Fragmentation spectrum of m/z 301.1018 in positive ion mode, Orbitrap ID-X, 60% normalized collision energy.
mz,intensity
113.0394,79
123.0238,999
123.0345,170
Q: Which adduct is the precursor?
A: [M+H]+
Q: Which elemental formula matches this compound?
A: C13H17FN2O3S
Q: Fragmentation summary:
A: 123.0238 C7H4FO+
Q: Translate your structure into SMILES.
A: CS(=O)(=O)N1CCCN(C(=O)c2ccc(F)cc2)CC1
